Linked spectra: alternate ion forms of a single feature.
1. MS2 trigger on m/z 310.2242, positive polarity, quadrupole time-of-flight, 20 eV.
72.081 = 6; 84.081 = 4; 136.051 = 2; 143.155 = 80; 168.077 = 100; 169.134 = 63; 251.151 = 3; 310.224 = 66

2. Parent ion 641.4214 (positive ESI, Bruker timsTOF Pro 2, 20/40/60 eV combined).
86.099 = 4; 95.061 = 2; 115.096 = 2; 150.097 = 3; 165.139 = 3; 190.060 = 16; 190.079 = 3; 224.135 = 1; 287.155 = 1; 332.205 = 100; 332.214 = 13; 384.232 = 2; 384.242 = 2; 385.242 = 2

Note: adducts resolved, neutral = 309.2169 from 310.2242 as [M+H]+; 309.2161 from 641.4214 as [2M+Na]+.
1. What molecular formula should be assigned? C15H27N5O2
2. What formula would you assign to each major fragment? from the [2M+Na]+ precursor, 332.205 C15H27N5NaO2+; 190.060 C9H8N3O2+
3. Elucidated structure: CCN(C)CC1CCN(C(=O)Nc2cnn(CCOC)c2)C1
